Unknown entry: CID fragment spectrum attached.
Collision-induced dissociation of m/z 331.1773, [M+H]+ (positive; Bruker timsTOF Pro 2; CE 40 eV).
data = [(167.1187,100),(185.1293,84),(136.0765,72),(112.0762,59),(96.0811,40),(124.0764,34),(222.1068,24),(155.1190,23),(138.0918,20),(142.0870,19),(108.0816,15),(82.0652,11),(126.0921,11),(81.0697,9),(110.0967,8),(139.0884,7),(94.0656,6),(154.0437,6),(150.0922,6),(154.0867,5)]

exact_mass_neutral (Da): 330.1692
Deduce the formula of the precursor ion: C17H23N4O3+
Peak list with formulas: 185.1293 C9H17N2O2+; 167.1187 C9H15N2O+; 155.1190 C8H15N2O+; 138.0918 C8H12NO+; 136.0765 C8H10NO+; 124.0764 C7H10NO+; 112.0762 C6H10NO+; 96.0811 C6H10N+
Fragment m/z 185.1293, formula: C9H17N2O2+
The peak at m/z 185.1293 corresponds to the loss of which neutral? C8H6N2O
Chemical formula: C17H22N4O3
Degrees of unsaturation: 9
Functional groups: amide; alcohol; tertiary amine; benzene ring; piperidine
Structure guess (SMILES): CNC(=O)CC1(O)CCCN(Cc2nc(-c3ccccc3)no2)C1
